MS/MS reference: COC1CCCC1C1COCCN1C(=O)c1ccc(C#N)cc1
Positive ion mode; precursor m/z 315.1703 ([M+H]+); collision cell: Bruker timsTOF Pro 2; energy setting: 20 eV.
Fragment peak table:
strong (>30%): 215.0822 [C12H11N2O2+] 283.1446 [C17H19N2O2+]
medium (5-30%): 130.0297 [C8H4NO+] 173.0716 [C10H9N2O+]
weak (<5%): 174.0563 [C10H8NO2+]
CCS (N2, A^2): 258.5
